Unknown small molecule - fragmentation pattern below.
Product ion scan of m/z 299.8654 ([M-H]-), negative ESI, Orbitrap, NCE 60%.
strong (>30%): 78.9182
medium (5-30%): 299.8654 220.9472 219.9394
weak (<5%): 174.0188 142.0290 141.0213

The [M-H]- assignment implies a neutral mass of 299.8654 + 1.0073 = 300.8727 Da.
The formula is C9H5Br2NO (-3.7 ppm, RDBE 7).
Fragment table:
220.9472 C9H4BrNO-, loss of a bromine radical (Br)
219.9394 C9H3BrNO-, loss of hydrogen bromide (BrH)
142.0290 C9H4NO-, loss of Br2
78.9182 Br-, loss of C9H4BrNO; bromide
Identified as 5,6-Dibromo-1H-indole-3-carbaldehyde (C9H5Br2NO); SMILES: O=Cc1c[nH]c2cc(Br)c(Br)cc12
